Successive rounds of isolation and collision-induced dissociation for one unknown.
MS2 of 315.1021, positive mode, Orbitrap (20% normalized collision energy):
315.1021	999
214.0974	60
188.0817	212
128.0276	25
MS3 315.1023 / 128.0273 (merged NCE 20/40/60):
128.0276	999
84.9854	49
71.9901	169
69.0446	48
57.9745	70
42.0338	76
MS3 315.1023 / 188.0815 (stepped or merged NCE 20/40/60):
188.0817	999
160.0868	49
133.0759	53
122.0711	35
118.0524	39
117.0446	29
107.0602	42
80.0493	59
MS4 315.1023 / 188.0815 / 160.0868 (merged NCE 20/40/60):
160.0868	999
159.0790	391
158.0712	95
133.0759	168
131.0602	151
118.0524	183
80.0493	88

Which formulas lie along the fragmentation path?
C14H15N6OS+, minus C10H9N3O gives C4H6N3S+
C14H15N6OS+, minus C4H5N3S gives C10H10N3O+, minus CO gives C9H10N3+
- Which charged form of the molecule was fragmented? [M+H]+
- What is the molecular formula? C14H14N6OS
- What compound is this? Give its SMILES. n1csc(N2CCN(c3ccc(-c4ccco4)nn3)CC2)n1
